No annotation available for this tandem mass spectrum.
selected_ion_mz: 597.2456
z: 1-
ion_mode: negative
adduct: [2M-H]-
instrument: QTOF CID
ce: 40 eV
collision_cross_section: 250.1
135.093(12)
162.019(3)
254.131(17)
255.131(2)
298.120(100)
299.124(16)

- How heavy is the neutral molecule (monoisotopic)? 299.1270
- Formula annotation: C16H17N3O3
- How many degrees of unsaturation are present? 10
- Putative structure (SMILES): Cc1ncc(C(=O)Nc2cccc(C(=O)O)c2)c(C(C)C)n1
